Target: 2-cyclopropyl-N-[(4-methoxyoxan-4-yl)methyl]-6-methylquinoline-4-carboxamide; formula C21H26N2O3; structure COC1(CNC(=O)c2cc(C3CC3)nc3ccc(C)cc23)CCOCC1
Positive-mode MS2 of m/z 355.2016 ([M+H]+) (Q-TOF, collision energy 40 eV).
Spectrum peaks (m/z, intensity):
182.0974 145 C13H12N+
183.1046 845 C13H13N+
200.1079 57
210.0930 119 C14H12NO+
212.1079 58 C14H14NO+
227.1188 90 C14H15N2O+
239.1183 30 C15H15N2O+
265.1708 48 C18H21N2+
268.1704 27
275.1546 69 C19H19N2+
293.1654 999 C19H21N2O+
295.1450 114 C18H19N2O2+
295.1811 89 C19H23N2O+
305.1661 43 C20H21N2O+
323.1759 918 C20H23N2O2+
355.2031 237 C21H27N2O3+
CCS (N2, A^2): 192.2
